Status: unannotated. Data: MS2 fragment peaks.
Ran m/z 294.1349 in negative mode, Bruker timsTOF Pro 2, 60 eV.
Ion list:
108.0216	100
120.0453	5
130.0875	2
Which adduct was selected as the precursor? [M-H]-. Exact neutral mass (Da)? 295.1420. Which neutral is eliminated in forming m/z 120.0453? C8H14O4. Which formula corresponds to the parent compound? C15H21NO5. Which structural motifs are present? carboxylic acid; amide; methoxy; benzene ring. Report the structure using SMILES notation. COc1ccc(OCC(=O)NC(CC(C)C)C(=O)O)cc1. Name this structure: 2-[2-(4-methoxyphenoxy)acetamido]-4-methylpentanoic acid.
